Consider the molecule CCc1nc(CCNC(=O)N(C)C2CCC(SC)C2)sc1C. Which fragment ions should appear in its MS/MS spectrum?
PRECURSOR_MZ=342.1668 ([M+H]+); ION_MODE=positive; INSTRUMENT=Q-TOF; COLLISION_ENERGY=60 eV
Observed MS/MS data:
65.0388 <0.036>  67.0544 <0.189>  85.0106 <0.063>  97.0108 <0.030>  98.0968 <0.040>  101.0419 <0.063>  115.0576 <0.020>  126.0377 <0.199>  138.0374 <0.056>  139.0456 <0.444>  141.0614 <0.793>  143.0586 <0.041>  154.0692 <1.000>  156.0656 <0.057>  197.0749 <0.143>
CCS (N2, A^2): 182.9
